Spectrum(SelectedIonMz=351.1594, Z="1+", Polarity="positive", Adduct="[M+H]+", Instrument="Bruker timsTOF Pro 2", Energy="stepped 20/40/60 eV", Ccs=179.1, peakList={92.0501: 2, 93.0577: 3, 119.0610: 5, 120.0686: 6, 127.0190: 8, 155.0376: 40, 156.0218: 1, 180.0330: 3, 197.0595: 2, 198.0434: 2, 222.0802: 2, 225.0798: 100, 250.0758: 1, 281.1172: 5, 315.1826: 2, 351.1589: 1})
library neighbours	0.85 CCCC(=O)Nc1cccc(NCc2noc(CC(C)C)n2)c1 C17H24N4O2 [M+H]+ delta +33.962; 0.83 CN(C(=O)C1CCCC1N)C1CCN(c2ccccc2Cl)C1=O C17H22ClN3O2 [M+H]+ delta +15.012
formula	C17H23ClN4O2
groups	amide, aniline nitrogen, benzene ring, aryl chloride
smiles	CCCC(=O)Nc1ccc(Cl)c(NCc2noc(C(C)(C)C)n2)c1
name	N-(3-{[(5-tert-butyl-1,2,4-oxadiazol-3-yl)methyl]amino}-4-chlorophenyl)butanamide
